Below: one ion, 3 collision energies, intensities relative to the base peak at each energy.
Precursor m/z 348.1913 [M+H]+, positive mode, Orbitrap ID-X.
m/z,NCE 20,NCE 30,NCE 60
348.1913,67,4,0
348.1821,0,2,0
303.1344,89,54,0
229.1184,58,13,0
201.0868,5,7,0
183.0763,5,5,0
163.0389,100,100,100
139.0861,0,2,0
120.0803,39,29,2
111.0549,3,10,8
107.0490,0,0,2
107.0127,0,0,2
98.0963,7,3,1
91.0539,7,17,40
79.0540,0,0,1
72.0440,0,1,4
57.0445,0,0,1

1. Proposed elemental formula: C18H25N3O4
2. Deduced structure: C1CN(C(=O)N(C)C)CCC1CNC(=O)c1cccc2c1OCCO2
